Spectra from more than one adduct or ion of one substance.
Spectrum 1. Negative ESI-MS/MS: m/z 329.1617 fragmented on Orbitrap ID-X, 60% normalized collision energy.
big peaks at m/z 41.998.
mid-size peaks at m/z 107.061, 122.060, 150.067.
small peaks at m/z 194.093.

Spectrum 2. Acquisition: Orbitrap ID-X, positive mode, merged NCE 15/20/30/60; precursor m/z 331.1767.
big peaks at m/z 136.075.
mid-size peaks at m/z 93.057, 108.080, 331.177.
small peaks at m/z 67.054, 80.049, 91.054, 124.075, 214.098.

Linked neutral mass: 330.1690 from 329.1617 as [M-H]-, 330.1694 from 331.1767 as [M+H]+
What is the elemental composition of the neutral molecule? C17H22N4O3
Interpreted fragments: from the [M+H]+ precursor, 136.075 C8H10NO+, 124.075 C7H10NO+, 108.080 C7H10N+, 93.057 C6H7N+
Connectivity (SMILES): Cc1cc(C)c(CNC(=O)c2n[nH]c3c2CC(C)OC3C)c(=O)[nH]1
